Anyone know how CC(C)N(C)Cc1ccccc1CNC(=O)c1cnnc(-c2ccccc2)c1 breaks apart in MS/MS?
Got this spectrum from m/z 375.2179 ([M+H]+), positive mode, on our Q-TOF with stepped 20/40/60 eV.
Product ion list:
MAJOR [30-100%]:
127.055, 375.219
MODERATE [5-30%]:
118.066, 183.056, 302.130
MINOR [0-5%]:
77.040, 126.048, 157.077, 185.072
Ion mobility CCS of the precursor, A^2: 200.2
